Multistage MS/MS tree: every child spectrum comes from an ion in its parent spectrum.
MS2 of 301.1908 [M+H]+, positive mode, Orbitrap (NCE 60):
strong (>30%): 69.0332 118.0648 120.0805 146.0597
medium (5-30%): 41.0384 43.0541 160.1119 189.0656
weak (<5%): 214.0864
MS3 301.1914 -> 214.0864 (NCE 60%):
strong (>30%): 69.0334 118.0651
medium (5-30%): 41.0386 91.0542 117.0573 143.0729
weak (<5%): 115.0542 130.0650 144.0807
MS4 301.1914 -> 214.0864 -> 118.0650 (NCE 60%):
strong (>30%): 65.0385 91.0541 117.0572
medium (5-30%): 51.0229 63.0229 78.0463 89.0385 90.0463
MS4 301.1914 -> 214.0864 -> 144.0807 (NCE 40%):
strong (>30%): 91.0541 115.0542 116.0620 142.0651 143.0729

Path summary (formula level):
C18H25N2O2+ -(C5H13N)-> C13H12NO2+ -(C5H4O2)-> C8H8N+
C18H25N2O2+ -(C5H13N)-> C13H12NO2+ -(C3H2O2)-> C10H10N+
FORMULA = C18H24N2O2
NAME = 1-CYCLOPROPANECARBONYL-N-(3-METHYLBUTYL)-2,3-DIHYDRO-1H-INDOLE-4-CARBOXAMIDE
SMILES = CC(C)CCNC(=O)c1cccc2c1CCN2C(=O)C1CC1
